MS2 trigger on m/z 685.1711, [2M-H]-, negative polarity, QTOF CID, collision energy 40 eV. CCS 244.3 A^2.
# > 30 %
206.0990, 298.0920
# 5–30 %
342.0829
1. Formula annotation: C15H18FNO5S
2. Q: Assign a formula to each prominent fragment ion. 298.0920 C14H17FNO3S-; 206.0990 C12H13FNO-
3. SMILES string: CC(CC(=O)N1CCS(=O)(=O)CC1C(=O)O)c1ccc(F)cc1
